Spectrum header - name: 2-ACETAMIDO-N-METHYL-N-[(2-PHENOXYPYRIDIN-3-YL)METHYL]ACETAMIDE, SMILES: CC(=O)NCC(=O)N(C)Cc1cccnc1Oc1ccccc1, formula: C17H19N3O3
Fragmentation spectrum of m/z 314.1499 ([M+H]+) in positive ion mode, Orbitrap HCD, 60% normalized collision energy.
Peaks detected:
91.054	7
96.044	11	C5H6NO+
128.062	8
129.070	72
141.070	4
154.065	5	C11H8N+
155.073	4	C11H9N+
156.080	55	C11H10N+
166.065	13	C12H8N+
167.073	7	C12H9N+
183.068	16	C12H9NO+
184.076	100	C12H10NO+
